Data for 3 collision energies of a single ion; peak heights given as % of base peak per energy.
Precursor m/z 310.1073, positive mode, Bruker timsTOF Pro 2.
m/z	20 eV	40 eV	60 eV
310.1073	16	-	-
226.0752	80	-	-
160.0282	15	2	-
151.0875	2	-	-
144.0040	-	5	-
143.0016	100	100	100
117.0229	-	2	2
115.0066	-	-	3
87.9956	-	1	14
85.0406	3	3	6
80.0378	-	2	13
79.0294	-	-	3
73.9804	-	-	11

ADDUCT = [M+H]+
FRAGMENTS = 226.0752 C10H13ClN3O+; 160.0282 C5H7ClN3O+; 143.0016 C5H4ClN2O+; 80.0378 C4H4N2+
FORMULA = C13H16ClN5O2
SMILES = Cn1ncc(Cl)c1C(=O)NC1CCCC1Oc1cn[nH]c1
